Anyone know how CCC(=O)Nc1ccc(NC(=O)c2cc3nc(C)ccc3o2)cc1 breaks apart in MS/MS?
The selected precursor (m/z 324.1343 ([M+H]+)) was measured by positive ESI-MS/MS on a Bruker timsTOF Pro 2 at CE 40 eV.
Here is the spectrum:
106.0659  0.18; 107.0607  0.37; 133.0527  0.08; 134.0604  1.00; 160.0401  0.61; 268.1080  0.20; 306.1243  0.20; 324.1367  0.23
Ion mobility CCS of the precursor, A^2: 190.0
